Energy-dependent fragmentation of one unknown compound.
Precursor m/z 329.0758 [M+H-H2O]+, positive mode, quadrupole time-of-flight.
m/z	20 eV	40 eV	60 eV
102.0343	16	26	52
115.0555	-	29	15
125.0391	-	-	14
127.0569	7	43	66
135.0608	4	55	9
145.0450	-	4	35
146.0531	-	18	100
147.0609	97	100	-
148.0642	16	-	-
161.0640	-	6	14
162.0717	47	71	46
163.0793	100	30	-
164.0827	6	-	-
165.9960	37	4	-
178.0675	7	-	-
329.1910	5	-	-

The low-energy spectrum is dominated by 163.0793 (C10H10FN+), the high-energy spectrum by 146.0531 (C10H7F+).
Determine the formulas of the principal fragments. 165.9960 C7H4NO2S+; 163.0793 C10H10FN+; 162.0717 C10H9FN+; 147.0609 C10H8F+; 146.0531 C10H7F+; 145.0450 C10H6F+; 135.0608 C9H8F+; 102.0343 C7H4N+. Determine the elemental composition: C17H15FN2O3S. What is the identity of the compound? 4-{[2-(4-fluorophenyl)-4-hydroxypyrrolidin-1-yl]sulfonyl}benzonitrile. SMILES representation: N#Cc1ccc(S(=O)(=O)N2CC(O)CC2c2ccc(F)cc2)cc1.
